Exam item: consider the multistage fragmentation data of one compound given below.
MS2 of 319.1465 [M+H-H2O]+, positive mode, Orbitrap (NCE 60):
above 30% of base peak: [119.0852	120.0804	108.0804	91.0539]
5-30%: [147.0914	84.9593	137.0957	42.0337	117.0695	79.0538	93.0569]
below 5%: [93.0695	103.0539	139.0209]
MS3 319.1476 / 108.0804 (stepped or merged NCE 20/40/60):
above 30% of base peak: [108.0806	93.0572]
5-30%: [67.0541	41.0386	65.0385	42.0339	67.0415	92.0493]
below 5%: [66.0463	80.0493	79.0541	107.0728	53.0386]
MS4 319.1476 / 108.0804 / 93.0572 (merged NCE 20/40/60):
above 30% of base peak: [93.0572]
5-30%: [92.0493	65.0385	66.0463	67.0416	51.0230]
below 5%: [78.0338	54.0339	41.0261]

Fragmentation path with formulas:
C17H23N2O2S+, minus C10H13NO2S gives C7H10N+, minus CH3 gives C6H7N+
FORMULA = C17H24N2O3S
SMILES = Cc1cc(C)c(S(=O)(=O)NCCC(O)c2cccn2C)cc1C
